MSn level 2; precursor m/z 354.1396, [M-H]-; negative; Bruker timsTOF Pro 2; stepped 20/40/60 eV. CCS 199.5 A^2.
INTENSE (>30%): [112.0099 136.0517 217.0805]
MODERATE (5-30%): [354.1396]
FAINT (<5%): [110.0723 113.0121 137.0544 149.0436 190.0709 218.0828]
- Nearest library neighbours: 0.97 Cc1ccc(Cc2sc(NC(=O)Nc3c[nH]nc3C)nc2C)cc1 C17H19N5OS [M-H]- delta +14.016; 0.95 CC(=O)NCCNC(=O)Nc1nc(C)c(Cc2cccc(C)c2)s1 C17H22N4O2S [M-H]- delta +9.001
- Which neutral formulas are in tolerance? C18H21N5OS (+0.5 ppm), C14H26FNO6S (+1.1 ppm), C17H25NO5S (+4.3 ppm), C12H26ClN5O3S (+6.7 ppm); 56 CHNOPSFCl formulas within 10 ppm
- State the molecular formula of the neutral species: C18H21N5OS
- Unsaturation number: 11
- Connectivity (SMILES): Cc1ccc(Cc2sc(NC(=O)Nc3c(C)n[nH]c3C)nc2C)cc1
